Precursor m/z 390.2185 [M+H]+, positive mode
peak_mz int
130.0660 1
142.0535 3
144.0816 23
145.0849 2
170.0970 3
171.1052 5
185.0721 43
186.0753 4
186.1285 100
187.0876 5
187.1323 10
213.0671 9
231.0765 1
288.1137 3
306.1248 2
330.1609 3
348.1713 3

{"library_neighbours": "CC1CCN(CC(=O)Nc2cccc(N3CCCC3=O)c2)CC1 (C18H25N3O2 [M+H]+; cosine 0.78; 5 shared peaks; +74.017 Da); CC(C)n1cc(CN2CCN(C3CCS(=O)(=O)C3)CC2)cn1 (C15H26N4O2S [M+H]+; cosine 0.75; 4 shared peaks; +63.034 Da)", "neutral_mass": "389.2103", "formula": "C24H27N3O2", "fragments": "186.1285 C13H16N+; 185.0721 C11H9N2O+; 144.0816 C10H10N+", "groups": "amide; benzene ring", "smiles": "Cc1cc(=O)c(C(=O)Nc2c(C(C)C)cccc2C(C)C)nn1-c1ccccc1", "instrument": "Bruker timsTOF Pro 2", "collision_energy": "40 eV", "ccs": "200.6"}
